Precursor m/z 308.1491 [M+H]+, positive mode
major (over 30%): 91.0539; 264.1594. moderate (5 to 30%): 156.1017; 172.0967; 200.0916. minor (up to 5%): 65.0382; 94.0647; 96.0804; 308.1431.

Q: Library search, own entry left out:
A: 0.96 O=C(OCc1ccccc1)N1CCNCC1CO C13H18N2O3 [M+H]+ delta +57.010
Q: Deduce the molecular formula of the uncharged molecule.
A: C16H21NO5
Q: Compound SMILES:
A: COC(=O)C1CCC(CO)N(C(=O)OCc2ccccc2)C1
Q: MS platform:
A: Orbitrap ID-X
Q: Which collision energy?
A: stepped or merged NCE 15/20/60
